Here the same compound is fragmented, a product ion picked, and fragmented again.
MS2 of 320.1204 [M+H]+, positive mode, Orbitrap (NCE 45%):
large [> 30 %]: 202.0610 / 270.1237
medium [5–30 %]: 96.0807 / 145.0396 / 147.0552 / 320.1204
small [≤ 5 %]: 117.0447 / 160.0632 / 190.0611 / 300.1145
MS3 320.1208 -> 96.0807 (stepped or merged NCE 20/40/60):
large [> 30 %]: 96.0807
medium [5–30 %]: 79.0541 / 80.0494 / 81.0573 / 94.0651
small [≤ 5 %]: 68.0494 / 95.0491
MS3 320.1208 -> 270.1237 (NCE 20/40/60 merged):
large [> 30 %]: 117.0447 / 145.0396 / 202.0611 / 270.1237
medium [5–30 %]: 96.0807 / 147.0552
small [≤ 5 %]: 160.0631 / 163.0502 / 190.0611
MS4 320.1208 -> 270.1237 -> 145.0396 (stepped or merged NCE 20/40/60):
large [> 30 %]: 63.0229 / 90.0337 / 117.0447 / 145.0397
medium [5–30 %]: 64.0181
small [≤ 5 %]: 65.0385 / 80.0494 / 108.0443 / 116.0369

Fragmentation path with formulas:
C16H16F2N3O2+ -(C10H6F2N2O2)-> C6H10N+
C16H16F2N3O2+ -(CF2)-> C15H16N3O2+ -(C7H11NO)-> C8H5N2O+
formula: C16H15F2N3O2
smiles: O=C(c1cc2ccncc2c(=O)[nH]1)N1CCC2(CC1)CC2(F)F
